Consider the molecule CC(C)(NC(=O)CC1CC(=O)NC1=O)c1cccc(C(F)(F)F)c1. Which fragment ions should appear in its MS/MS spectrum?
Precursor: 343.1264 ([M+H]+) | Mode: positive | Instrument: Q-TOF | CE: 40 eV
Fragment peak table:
95.0129|4 / 112.0406|15 / 140.0337|54 / 159.0420|100 / 167.0691|20 / 187.0733|79
CCS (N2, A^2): 243.6
